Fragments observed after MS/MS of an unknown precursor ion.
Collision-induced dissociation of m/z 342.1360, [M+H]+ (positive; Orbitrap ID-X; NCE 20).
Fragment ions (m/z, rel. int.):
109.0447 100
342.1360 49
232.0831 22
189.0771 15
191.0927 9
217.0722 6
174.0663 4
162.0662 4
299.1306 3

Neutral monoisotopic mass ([M+H]+): 342.1360 - 1.0073 = 341.1287 Da
Elemental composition C17H16FN5O2 (-0.2 ppm, RDBE 12), picked from 27 formulas within 5 ppm.
Key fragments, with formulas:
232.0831 C10H10N5O2+, loss of C7H7F
217.0722 C10H9N4O2+, loss of C7H8FN
191.0927 C9H11N4O+, loss of C8H6FNO
189.0771 C9H9N4O+, loss of C8H8FNO
174.0663 C9H8N3O+, loss of C8H9FN2O
162.0662 C8H8N3O+, loss of C9H9FN2O
109.0447 C7H6F+, loss of C10H11N5O2; fluorobenzyl
Proposed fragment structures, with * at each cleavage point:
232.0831 *NC(=O)N1CCc2nc3cc[nH]n3c(=O)c2C1
217.0722 *C(=O)N1CCc2nc3cc[nH]n3c(=O)c2C1
191.0927 *N1CCc2nc3cc[nH]n3c(=O)c2C1
189.0771 *N1CCc2nc3cc[nH]n3c(=O)c2C1
Spectrum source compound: O=C(NCc1ccc(F)cc1)N1CCc2nc3cc[nH]n3c(=O)c2C1, C17H16FN5O2.
